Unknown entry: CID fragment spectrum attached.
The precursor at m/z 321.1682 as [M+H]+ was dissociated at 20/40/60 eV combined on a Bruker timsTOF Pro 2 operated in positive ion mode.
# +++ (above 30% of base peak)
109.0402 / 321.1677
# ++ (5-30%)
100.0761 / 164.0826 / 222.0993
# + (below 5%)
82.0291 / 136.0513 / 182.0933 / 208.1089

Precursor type [M+H]+; M(neutral) = 321.1682 - 1.0073 = 320.1609 Da.
Formula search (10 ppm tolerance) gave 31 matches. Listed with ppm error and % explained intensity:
C11H21FN6O4 +0.3 ppm, 100%
C12H25N4O4P -1.3 ppm, 93%
C14H20N6O3 +3.9 ppm, 100%
C12H22F2N6S +4.5 ppm, 100%
C14H23ClF2N4 +9.3 ppm, 95%
Result: C14H20N6O3 (+3.9 ppm, RDBE 8). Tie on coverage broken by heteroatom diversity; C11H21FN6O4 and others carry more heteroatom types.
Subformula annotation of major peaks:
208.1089 C10H14N3O2+, loss of C4H7N3O
164.0826 C8H10N3O+, loss of C6H11N3O2
109.0402 C5H5N2O+, loss of C9H16N4O2
100.0761 C5H10NO+, loss of C9H11N5O2
Structural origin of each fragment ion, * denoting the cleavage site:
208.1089 *C1CC(OC)CN1C(=O)c1cnn(C)c1
109.0402 *C(=O)c1cnn(C)c1
100.0761 *C1CC(OC)CN1*
Identified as CCn1c(C2CC(OC)CN2C(=O)c2cnn(C)c2)n[nH]c1=O (molecular formula C14H20N6O3).
Stereochemistry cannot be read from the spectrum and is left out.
